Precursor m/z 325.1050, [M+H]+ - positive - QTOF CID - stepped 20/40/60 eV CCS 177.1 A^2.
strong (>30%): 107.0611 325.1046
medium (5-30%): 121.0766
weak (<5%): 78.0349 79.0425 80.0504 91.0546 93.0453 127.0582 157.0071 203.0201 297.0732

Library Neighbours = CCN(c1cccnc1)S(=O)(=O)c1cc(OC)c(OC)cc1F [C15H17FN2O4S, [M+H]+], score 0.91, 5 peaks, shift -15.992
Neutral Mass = 324.0966
Formula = C15H20N2O2S2
Smiles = CCN(c1ccncc1)S(=O)(=O)c1ccc(C(C)(C)C)s1
Name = 5-tert-butyl-N-ethyl-N-(pyridin-4-yl)thiophene-2-sulfonamide
